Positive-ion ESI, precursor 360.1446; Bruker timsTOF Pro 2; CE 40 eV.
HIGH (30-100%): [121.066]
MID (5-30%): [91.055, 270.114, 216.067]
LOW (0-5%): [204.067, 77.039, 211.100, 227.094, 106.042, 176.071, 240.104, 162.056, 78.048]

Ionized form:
[M+H]+
Formula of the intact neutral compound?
C19H21NO6
Structure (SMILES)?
N(C(=O)C(C)OCc1cccc(OC)c1)c1ccc(OC)cc1C(=O)O
